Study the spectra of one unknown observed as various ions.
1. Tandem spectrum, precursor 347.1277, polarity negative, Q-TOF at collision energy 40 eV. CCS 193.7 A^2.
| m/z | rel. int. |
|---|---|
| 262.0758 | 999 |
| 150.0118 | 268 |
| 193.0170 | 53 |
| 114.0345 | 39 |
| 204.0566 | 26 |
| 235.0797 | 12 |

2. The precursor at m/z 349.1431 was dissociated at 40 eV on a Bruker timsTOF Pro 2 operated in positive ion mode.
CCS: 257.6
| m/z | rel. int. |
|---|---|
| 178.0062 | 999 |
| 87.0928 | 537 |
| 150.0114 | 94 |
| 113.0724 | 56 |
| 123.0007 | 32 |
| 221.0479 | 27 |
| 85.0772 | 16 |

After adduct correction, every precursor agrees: 348.1350 from 347.1277 as [M-H]-; 348.1358 from 349.1431 as [M+H]+.
FORMULA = C17H21ClN4O2
FRAGMENTS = from the [M-H]- precursor, 262.0758 C13H13ClN3O-; 193.0170 C9H6ClN2O-; 150.0118 C8H5ClN-; 114.0345 C8H4N-
SMILES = CC(C)NC(=O)N1CCN(C(=O)c2cc3cc(Cl)ccc3[nH]2)CC1
